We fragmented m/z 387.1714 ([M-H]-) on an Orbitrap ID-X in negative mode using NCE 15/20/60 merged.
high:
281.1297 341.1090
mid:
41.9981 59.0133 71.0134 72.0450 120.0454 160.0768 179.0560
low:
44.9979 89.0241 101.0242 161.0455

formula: C24H24N2O3
precursor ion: C24H23N2O3-
groups: amide, phenol, benzene ring
smiles: CN(Cc1ccc(O)cc1)C(=O)CC(NC(=O)c1ccccc1)c1ccccc1
